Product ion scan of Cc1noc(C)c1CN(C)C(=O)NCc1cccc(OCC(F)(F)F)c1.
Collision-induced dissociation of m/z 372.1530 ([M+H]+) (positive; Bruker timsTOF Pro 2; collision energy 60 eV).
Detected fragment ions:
189.053: 1000 <C9H8F3O+>; 125.071: 23 <C6H9N2O+>; 110.061: 70; 107.050: 136; 106.041: 74; 91.055: 350; 82.065: 137 <C5H8N+>; 80.050: 23 <C5H6N+>; 78.047: 172; 77.039: 35; 68.050: 194 <C4H6N+>; 65.039: 26 <C5H5+>
Ion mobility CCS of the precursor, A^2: 171.8
